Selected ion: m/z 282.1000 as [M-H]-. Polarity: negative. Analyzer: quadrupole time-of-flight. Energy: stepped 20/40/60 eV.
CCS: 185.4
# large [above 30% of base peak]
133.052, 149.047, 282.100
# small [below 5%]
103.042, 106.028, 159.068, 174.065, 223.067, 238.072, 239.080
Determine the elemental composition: C14H13N5O2
Substance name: N-[4-({5-methyl-[1,2,4]triazolo[1,5-a]pyrimidin-7-yl}oxy)phenyl]acetamide
Identify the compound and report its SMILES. CC(=O)Nc1ccc(Oc2cc(C)nc3ncnn23)cc1
